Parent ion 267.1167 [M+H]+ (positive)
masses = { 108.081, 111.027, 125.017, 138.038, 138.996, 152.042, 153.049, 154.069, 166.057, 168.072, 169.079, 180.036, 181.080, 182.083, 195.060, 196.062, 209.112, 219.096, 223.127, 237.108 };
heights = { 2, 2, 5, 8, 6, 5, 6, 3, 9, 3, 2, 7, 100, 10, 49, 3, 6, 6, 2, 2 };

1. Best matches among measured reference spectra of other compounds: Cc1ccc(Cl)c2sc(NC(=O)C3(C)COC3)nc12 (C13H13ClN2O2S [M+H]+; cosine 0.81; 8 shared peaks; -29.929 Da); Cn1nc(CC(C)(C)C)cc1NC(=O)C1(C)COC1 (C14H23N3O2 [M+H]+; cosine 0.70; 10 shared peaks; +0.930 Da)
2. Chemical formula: C13H18N2O2S
3. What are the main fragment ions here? 195.060 C9H11N2OS+; 181.080 C9H13N2S+; 166.057 C8H10N2S+
4. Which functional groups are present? amide; thiazole
5. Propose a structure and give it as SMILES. CC1(C(=O)Nc2nc3c(s2)CCC3(C)C)COC1
6. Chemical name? N-{4,4-dimethyl-4H,5H,6H-cyclopenta[d][1,3]thiazol-2-yl}-3-methyloxetane-3-carboxamide
7. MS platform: Bruker timsTOF Pro 2
8. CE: 40 eV
9. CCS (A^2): 164.5
